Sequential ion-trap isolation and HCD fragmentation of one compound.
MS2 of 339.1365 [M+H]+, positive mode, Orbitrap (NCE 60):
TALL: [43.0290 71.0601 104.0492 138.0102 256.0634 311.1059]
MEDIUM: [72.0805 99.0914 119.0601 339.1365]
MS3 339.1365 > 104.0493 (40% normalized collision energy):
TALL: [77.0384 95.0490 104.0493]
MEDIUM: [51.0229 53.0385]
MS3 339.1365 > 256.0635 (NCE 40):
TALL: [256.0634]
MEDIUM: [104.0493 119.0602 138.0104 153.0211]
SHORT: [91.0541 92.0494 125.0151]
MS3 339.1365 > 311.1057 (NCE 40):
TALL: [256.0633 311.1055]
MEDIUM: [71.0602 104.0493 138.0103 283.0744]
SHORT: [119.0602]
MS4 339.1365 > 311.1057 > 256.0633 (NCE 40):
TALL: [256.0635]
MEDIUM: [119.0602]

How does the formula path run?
C19H20ClN4+ -(C2H4)-> C17H16ClN4+ -(C3H5N)-> C14H11ClN3+
1. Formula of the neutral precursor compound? C19H19ClN4
2. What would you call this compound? N-[3-(4-chlorophenyl)-6-phenyl-1,2,4-triazin-5-yl]-N,N-diethylamine
3. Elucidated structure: CCN(CC)c1nc(-c2ccc(Cl)cc2)nnc1-c1ccccc1
